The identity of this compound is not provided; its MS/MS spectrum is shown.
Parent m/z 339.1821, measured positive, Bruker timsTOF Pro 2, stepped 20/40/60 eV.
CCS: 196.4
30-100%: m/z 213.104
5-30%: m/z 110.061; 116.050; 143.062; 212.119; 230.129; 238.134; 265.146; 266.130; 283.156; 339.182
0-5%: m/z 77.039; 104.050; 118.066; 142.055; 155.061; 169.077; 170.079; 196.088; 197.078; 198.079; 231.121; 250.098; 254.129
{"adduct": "[M+H]+", "precursor_ion": "C19H23N4O2+", "fragments": "283.156 C16H19N4O+, 265.146 C16H17N4+, 230.129 C13H16N3O+, 213.104 C13H13N2O+, 212.119 C13H14N3+, 169.077 C11H9N2+, 143.062 C9H7N2+, 110.061 C6H8NO+", "neutral_losses": "C3H6O2 (C3H6O2 (methyl acetate or propionic acid)) to 265.146", "diagnostic_ions": "77.039 = phenyl", "formula": "C19H22N4O2", "rdbe": "11", "groups": "amide; benzene ring; pyrazole", "smiles": "CCc1ncc(CNC(=O)c2cc(C(C)C)n(-c3ccccc3)n2)o1"}
